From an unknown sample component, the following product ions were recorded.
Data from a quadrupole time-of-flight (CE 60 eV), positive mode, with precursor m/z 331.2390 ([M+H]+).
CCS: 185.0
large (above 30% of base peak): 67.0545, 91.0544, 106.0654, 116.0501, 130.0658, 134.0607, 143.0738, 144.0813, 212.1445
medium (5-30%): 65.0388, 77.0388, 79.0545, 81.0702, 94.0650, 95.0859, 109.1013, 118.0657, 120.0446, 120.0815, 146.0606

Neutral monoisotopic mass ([M+H]+): 331.2390 - 1.0073 = 330.2317 Da
Entry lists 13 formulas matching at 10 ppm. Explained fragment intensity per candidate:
C20H30N2O2 +3.0 ppm, 100%
C13H27FN8O +7.7 ppm, 55%
C15H28F2N6 -8.0 ppm, 48%
Taking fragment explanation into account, C20H30N2O2 ranks highest (+3.0 ppm; RDBE 7).
Observed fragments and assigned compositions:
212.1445 C15H18N+, loss of C5H13NO2
144.0813 C10H10N+, loss of C10H21NO2
143.0738 C10H9N+, loss of C10H22NO2
134.0607 C8H8NO+, loss of C12H23NO
130.0658 C9H8N+, loss of C11H23NO2
116.0501 C8H6N+, loss of C12H25NO2
106.0654 C7H8N+, loss of C13H23NO2
91.0544 C7H7+, loss of C13H24N2O2
67.0545 C5H7+, loss of C15H24N2O2
Final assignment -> 1-{2-[(3-cyclopentylpropyl)amino]benzoyl}piperidin-3-ol, C20H30N2O2, C1CCC(O)CN1C(=O)c1ccccc1NCCCC1CCCC1
